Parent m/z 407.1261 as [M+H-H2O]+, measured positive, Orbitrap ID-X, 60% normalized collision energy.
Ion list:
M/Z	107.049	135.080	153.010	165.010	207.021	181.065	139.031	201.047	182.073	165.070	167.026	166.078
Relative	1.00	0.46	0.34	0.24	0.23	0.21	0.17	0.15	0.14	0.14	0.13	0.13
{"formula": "C21H25ClO7", "smiles": "C1(O)C(CO)OC(O)(c2ccc(Cl)c(Cc3ccc(OCC)cc3)c2)C(O)C1O", "name": "Dapagliflozin impurity"}
